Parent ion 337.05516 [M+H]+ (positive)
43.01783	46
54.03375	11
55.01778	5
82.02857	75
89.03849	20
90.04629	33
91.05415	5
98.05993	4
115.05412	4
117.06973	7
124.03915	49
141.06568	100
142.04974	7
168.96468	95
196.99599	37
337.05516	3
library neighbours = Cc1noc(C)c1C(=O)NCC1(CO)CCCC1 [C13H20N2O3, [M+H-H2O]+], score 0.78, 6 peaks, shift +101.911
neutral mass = 336.0473
formula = C15H17BrN2O2
precursor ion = C15H18BrN2O2+
fragments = 141.06568 C6H9N2O2+, 124.03915 C6H6NO2+, 82.02857 C4H4NO+
groups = amide; benzene ring; aryl bromide
smiles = c1(C(=O)NC(C)(C)c2ccccc2Br)c(C)noc1C
instrument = Orbitrap ID-X, MSn scans merged into one pseudo-MS2
collision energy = NCE 15/20/40/60 merged
